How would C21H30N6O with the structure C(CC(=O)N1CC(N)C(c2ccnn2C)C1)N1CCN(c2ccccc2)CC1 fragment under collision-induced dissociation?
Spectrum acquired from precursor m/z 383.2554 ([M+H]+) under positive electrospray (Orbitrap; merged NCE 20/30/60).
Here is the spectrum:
dominant: 70.065 [C4H8N+]; 175.123 [C11H15N2+]
intermediate: 104.049 [C7H6N+]; 132.081 [C9H10N+]; 160.100 [C10H12N2+]; 383.255 [C21H31N6O+]
minor: 42.034 [C2H4N+]
